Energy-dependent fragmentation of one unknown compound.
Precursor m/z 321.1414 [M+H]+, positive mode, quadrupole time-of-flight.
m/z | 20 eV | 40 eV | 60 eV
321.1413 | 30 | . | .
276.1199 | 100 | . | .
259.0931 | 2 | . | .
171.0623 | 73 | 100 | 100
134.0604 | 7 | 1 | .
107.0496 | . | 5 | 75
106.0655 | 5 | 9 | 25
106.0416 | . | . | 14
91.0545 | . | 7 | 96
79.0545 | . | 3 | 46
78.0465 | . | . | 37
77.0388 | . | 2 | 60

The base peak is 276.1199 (C16H16F2NO+) when the collision energy is low and 171.0623 (C9H9F2O+) when it is high.
Q: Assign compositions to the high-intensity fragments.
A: 276.1199 C16H16F2NO+; 171.0623 C9H9F2O+; 107.0496 C7H7O+; 106.0655 C7H8N+; 106.0416 C7H6O+; 91.0545 C7H7+; 79.0545 C6H7+; 78.0465 C6H6+
Q: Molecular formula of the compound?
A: C17H18F2N2O2
Q: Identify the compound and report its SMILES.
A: NC(=O)C(NCc1cccc(OCC(F)F)c1)c1ccccc1
Q: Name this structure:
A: 2-({[3-(2,2-difluoroethoxy)phenyl]methyl}amino)-2-phenylacetamide
